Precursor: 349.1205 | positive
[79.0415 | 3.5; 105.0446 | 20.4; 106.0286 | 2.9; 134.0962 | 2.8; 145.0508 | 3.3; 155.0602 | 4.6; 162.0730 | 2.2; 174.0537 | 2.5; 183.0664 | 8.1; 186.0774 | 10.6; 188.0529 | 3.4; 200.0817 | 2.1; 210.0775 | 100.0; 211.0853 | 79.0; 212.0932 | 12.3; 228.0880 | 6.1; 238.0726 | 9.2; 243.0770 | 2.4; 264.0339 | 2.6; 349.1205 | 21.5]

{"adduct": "[M+H]+", "neutral_mass": "348.1135", "candidate_formulas": "C11H23Cl2FN4O3 (+0.3 ppm), C18H13FN6O (-0.8 ppm), C10H23ClFN4O4P (+0.8 ppm), C23H15F3 (+1.8 ppm), C17H17F5O2 (-4.7 ppm); 46 CHNOPSFCl formulas within 5 ppm", "formula": "C18H13FN6O", "precursor_ion": "C18H14FN6O+", "smiles": "c1(-c2nc3ncc(C(=O)Nc4ccc(F)cc4)c(C)n3n2)cccnc1", "instrument": "Orbitrap ID-X", "collision_energy": "60% (normalized)"}
